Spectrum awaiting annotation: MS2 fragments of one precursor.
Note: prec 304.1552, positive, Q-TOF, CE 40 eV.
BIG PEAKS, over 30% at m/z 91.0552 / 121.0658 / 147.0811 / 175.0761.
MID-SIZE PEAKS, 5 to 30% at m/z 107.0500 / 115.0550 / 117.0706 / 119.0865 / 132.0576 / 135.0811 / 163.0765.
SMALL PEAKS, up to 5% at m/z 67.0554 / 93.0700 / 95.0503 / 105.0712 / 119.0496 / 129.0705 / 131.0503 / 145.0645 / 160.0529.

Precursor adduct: [M+H]+. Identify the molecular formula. C17H21NO4. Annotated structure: COc1ccccc1CC(CNC(=O)C1CC=CC1)C(=O)O. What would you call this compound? 3-[(cyclopent-3-en-1-yl)formamido]-2-[(2-methoxyphenyl)methyl]propanoic acid.
